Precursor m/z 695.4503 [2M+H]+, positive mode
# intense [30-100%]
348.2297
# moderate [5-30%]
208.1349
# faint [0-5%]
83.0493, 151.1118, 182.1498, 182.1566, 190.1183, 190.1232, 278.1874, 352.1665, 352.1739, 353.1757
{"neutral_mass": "347.2209", "formula": "C19H29N3O3", "smiles": "CCCc1ncc(CNC(=O)N2CC3(CCOCC3)C3CCCC32)o1", "instrument": "Bruker timsTOF Pro 2", "collision_energy": "stepped 20/40/60 eV", "ccs": "272.5"}
